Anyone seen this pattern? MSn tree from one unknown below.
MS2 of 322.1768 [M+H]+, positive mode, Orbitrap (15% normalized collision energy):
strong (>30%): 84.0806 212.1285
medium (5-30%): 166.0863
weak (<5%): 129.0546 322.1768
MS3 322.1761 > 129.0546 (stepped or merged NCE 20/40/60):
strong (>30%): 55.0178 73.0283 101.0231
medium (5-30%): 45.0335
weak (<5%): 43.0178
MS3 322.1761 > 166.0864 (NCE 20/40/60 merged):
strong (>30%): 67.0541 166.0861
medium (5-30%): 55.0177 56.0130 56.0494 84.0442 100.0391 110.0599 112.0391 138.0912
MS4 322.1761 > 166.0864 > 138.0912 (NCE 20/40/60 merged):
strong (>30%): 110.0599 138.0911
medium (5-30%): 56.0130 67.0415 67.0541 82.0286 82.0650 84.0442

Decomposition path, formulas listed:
C16H24N3O4+ -(C10H15N3O)-> C6H9O3+
C16H24N3O4+ -(C7H12N2O2)-> C9H12NO2+ -(CO)-> C8H12NO+
- Give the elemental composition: C16H23N3O4
- Propose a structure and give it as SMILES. CCOC(=O)CCC(=O)N1CCCC(Oc2ccnc(C)n2)C1
